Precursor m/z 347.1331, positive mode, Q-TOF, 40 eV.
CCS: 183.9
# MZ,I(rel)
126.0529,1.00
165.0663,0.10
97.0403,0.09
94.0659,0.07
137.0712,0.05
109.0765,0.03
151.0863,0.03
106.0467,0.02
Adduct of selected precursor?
[M+H]+
How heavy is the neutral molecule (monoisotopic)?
346.1253
Empirical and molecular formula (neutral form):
C14H17F3N4O3
Loss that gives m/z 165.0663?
C6H9F3N2O
Canonical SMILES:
FC(F)(F)CCN1CN(C(=O)Nc2c(C)noc2C2CC2)CC1=O
